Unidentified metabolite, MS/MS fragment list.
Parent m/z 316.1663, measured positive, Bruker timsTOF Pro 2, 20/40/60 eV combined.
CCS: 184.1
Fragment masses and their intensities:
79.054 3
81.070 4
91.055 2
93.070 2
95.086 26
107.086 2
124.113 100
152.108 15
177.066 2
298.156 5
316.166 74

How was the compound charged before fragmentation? [M+H]+
MolecularFormula: C17H21N3O3
Output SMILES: O=C1COc2cc(NC(=O)C34CCCCC3CNC4)ccc2N1
